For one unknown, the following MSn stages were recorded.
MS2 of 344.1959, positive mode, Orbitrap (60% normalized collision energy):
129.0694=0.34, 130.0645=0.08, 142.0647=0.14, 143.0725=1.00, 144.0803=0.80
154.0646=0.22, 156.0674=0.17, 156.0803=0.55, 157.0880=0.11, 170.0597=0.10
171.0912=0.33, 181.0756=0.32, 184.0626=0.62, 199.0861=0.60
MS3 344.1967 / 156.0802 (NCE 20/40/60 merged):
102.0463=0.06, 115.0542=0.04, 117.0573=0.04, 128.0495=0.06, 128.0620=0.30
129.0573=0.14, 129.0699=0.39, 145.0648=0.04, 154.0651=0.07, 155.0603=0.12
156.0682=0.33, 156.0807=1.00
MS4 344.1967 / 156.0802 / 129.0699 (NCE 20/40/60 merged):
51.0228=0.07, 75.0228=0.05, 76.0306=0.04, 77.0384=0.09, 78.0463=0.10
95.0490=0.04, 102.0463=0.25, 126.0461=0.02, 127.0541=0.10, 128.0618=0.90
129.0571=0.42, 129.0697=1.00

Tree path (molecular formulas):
C19H26N3O3+, minus C8H16N2O3 gives C11H10N+, minus CHN gives C10H9+
The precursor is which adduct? [M+H]+. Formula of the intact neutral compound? C19H25N3O3. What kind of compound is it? Carboxylic acids and derivatives. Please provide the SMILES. COC(=O)C(CC(C)C)NC(=O)N1CCc2c([nH]c3ccccc23)C1.
